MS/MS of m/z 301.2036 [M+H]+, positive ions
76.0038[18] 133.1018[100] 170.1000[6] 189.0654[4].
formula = C17H24N4O
name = 3-methyl-3-[(1-methyl-1H-pyrazol-3-yl)methyl]-1-[(2,4,6-trimethylphenyl)methyl]urea
smiles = Cc1cc(C)c(CNC(=O)N(C)Cc2ccn(C)n2)c(C)c1
instrument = Bruker timsTOF Pro 2
collision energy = 20/40/60 eV combined
